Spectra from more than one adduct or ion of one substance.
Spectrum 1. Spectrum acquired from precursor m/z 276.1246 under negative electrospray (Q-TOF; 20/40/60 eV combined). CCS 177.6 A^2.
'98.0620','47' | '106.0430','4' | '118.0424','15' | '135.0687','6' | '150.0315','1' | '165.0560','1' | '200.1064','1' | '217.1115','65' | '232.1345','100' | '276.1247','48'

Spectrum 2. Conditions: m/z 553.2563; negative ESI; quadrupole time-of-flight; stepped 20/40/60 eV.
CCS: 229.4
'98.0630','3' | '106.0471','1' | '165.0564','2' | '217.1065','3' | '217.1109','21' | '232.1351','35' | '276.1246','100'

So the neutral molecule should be 277.1319 from 276.1246 as [M-H]-, 277.1318 from 553.2563 as [2M-H]-.
formula: C15H19NO4
fragments: from the [2M-H]- precursor, 276.1246 C15H18NO4-, 232.1351 C14H18NO2-, 217.1109 C13H15NO2-
smiles: COc1cc(C(=O)O)ccc1CCNC(=O)C1CCC1
name: 4-[2-(cyclobutylformamido)ethyl]-3-methoxybenzoic acid
